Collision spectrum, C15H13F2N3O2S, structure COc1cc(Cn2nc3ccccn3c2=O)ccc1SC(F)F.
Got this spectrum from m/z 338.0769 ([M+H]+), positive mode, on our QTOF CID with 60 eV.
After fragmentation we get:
[77.039,4]; [78.034,8]; [92.062,4]; [109.012,3]; [109.064,5]; [110.018,28]
[120.056,4]; [126.046,5]; [138.014,53]; [151.020,8]; [153.037,100]; [203.035,11]
